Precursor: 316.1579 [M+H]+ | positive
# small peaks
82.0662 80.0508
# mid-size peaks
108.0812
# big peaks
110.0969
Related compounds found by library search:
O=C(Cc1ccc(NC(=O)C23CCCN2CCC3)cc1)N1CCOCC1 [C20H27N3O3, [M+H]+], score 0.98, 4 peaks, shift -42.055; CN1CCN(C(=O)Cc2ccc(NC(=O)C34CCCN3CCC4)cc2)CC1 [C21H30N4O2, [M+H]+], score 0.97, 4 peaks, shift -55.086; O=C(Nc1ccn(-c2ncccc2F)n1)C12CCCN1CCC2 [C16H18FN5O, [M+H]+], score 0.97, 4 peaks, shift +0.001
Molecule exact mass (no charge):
315.1495
Formula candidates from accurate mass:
C16H18FN5O (+3.4 ppm), C9H26N5O3PS (+3.9 ppm), C16H26FNS2 (+4.9 ppm), C19H17N5 (+7.1 ppm); 32 CHNOPSFCl formulas within 10 ppm
Which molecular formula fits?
C16H18FN5O
Parent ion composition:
C16H19FN5O+
Detected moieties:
amide; tertiary amine; pyridine; pyrrolidine; pyrazole; aryl fluoride
Inferred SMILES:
n1(-c2ccc(F)cn2)ccc(NC(=O)C23CCCN2CCC3)n1
MS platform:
Bruker timsTOF Pro 2
Which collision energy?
60 eV
CCS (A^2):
177.4
